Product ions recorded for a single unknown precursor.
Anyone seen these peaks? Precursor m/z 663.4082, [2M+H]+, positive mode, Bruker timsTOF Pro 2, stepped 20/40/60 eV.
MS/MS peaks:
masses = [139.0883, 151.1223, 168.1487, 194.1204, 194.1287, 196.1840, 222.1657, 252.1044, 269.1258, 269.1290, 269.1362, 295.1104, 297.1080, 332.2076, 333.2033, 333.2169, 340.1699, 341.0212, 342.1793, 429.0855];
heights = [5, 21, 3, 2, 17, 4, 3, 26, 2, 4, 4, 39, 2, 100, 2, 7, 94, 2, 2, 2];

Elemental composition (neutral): C17H25N5O2
What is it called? 1-(2-ethoxypyridin-3-yl)-3-[1-(1,3,5-trimethyl-1H-pyrazol-4-yl)propan-2-yl]urea
Enter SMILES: CCOc1ncccc1NC(=O)NC(C)Cc1c(C)nn(C)c1C
